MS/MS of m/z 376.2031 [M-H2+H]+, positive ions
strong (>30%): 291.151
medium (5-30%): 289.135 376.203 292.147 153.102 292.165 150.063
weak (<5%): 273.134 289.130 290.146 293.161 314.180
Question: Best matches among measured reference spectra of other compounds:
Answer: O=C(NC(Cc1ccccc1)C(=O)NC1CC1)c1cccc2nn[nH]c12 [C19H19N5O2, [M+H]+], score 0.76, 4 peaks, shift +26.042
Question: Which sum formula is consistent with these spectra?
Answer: C20H28FN3O3
Question: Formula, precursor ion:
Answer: C20H27FN3O3+
Question: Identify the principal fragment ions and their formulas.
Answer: 314.180 C19H23FN2O+, 292.147 C15H19FN3O2+, 291.151 C16H20FN2O2+, 289.135 C16H18FN2O2+, 153.102 C8H13N2O+
Question: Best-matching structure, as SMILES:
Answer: O=C(NCC(c1ccc(F)cc1)N1CCOCC1)N1CCC2CCC(O)C21
Question: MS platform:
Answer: Bruker timsTOF Pro 2
Question: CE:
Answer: 20 eV
Question: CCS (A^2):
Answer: 185.6
